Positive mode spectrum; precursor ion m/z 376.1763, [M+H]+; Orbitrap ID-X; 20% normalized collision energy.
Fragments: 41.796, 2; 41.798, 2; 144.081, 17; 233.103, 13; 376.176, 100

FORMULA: C21H21N5O2
FRAGMENTS: 233.103 C11H13N4O2+; 144.081 C10H10N+
SMILES: c1cccc2c(CCn3ccc4nc(N5CCOCC5)ncc4c3=O)c[nH]c12
